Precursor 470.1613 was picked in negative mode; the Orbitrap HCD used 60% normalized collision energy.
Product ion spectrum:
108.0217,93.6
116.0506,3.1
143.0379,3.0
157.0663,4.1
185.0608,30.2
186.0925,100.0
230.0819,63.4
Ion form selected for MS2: [M-H]-
Empirical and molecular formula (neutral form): C28H25NO6
Name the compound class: Benzenoids > Benzene and substituted derivatives > Diphenylethers
Identify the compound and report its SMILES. CC(C)C(=O)c1cn(CC(=O)COc2ccc(Oc3ccccc3)cc2)c2ccc(C(=O)O)cc12
